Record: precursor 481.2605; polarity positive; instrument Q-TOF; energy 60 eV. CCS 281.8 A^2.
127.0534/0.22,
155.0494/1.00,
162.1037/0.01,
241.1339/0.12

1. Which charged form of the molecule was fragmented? [2M+H]+
2. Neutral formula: C15H16N2O
3. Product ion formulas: 241.1339 C15H17N2O+, 155.0494 C11H7O+, 127.0534 C10H7+
4. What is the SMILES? C1CN(C(=O)c2ccc3ccccc3c2)CCN1
